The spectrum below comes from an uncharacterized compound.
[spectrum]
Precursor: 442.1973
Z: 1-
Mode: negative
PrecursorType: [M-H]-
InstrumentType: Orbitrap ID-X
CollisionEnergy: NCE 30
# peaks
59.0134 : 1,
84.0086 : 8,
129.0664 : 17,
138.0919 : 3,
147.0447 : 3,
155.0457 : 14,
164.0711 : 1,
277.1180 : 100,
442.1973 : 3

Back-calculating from [M-H]-, 442.1973 + 1.0073 yields a neutral mass of 443.2046 Da.
Searched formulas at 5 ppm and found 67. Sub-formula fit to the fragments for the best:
C17H30N7O5P -0.1 ppm, 100%
C18H30ClN7O4 -0.5 ppm, 100%
C16H26FN9O5 +1.1 ppm, 100%
C14H28F3N9O2S +1.6 ppm, 100%
C23H29N3O6 -2.4 ppm, 100%
Equal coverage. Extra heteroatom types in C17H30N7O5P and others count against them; C23H29N3O6 stands (-2.4 ppm, RDBE 11).
Subformula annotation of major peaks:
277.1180 C14H17N2O4-, loss of C9H11NO2
155.0457 C6H7N2O3-, loss of C17H21NO3
129.0664 C5H9N2O2-, loss of C18H19NO4
84.0086 C3H2NO2-, loss of C20H26N2O4
Each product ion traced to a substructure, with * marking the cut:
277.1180 *N1CC(O)CC1C(=O)NC(CC(=O)O)c1ccccc1
155.0457 *NC(=O)C1CC(O)CN1C(*)=O
129.0664 *NC(=O)C1CC(O)CN1*
84.0086 *NC(*)CC(=O)O
Final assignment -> VHL Ligand 8, C23H29N3O6, Cc1cc(C(C(=O)N2CC(O)CC2C(=O)NC(CC(=O)O)c2ccccc2)C(C)C)on1
